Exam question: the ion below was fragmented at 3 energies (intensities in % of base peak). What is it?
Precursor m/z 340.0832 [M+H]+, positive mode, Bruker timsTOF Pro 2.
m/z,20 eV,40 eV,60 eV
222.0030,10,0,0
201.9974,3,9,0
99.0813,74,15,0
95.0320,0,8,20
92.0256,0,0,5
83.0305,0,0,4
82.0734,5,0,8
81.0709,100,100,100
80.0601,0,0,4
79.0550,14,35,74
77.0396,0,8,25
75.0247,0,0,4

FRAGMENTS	99.0813 C6H11O+, 81.0709 C6H9+
FORMULA	C13H16F3NO4S
SMILES	O=S(=O)(NC1CCCOCC1)c1ccccc1OC(F)(F)F
